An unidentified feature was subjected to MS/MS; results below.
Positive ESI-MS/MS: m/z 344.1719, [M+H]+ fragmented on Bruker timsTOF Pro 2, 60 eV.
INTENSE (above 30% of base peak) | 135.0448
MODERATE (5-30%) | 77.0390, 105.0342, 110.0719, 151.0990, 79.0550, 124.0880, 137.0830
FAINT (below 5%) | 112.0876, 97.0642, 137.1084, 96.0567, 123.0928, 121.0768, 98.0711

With [M+H]+ as the ion type, we get M = 344.1719 - 1.0073 = 343.1646.
41 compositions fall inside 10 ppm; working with C17H21N5O3 (+0.5 ppm; RDBE 10).
Sub-formulas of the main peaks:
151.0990 C7H11N4+, loss of C10H11NO3
135.0448 C8H7O2+, loss of C9H15N5O; methylenedioxybenzyl or methoxybenzoyl
110.0719 C5H8N3+, loss of C12H14N2O3
105.0342 C7H5O+, loss of C10H17N5O2
77.0390 C6H5+, loss of C11H17N5O3; phenyl
Candidate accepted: CCc1nnc2n1CCN(CC(=O)NCc1ccc3c(c1)OCO3)C2, C17H21N5O3.
